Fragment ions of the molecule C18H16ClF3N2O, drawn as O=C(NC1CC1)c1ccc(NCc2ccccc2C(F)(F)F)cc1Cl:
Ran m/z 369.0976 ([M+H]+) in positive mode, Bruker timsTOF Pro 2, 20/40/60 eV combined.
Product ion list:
109.045 10 C7H6F+
156.986 4
159.042 47 C8H6F3+
208.056 3
209.064 6
244.033 8
272.028 2 C15H8ClFNO+
292.035 4 C15H9ClF2NO+
312.041 100 C15H10ClF3NO+
369.099 3 C18H17ClF3N2O+
CCS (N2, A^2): 184.8
